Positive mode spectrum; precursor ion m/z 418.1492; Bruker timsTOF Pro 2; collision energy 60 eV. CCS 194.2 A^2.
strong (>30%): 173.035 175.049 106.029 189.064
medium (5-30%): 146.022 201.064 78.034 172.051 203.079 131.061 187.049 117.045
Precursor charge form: [M+H]+
Formula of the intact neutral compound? C20H18F3N5O2
Annotation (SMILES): O=C(c1cc(-c2cccnc2)on1)N1CCCN(c2ccc(C(F)(F)F)cn2)CC1
